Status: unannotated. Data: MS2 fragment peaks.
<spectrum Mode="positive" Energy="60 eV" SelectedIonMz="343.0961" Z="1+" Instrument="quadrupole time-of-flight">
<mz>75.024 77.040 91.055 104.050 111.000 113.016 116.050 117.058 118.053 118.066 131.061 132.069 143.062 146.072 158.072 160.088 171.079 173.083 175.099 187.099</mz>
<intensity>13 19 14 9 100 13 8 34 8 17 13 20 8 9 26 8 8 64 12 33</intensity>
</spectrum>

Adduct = [M+H]+
Neutral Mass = 342.0884
Diagnostic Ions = 77.040 = phenyl
Formula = C17H15ClN4O2
Rdbe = 12
Groups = amide; benzene ring; aryl chloride
Smiles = O(CC(=O)Nc1ccccc1-c1nncn1C)c1ccc(Cl)cc1
